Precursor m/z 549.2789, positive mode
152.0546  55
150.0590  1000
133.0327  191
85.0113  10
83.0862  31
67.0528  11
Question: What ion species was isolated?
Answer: [2M+H]+
Question: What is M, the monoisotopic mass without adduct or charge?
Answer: 274.1351
Question: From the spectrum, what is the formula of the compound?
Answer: C12H22N2O3S
Question: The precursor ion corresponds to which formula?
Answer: C24H45N4O6S2+
Question: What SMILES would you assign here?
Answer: O=C(NC1CCCCC1)NC1CCCS(=O)(=O)C1
Question: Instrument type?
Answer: Bruker timsTOF Pro 2
Question: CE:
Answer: 60 eV
Question: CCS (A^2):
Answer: 239.0
